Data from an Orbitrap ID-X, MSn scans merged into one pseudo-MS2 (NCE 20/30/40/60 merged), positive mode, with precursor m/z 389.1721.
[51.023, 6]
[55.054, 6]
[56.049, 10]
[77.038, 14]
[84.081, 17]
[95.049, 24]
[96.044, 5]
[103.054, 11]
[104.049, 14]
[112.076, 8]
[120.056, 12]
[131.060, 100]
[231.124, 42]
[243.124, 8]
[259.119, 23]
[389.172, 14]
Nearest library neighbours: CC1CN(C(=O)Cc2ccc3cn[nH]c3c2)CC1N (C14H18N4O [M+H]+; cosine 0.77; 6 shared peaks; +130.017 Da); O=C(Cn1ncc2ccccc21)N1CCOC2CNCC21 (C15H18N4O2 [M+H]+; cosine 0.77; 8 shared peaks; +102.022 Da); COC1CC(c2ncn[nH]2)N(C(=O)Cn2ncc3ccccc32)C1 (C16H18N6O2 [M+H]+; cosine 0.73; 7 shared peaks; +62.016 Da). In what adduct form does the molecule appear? [M+H]+. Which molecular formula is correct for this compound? C21H20N6O2. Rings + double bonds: 15. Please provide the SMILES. O=C(Cn1ncc2ccccc21)N1CCC(c2nc(-c3ccccn3)no2)CC1.
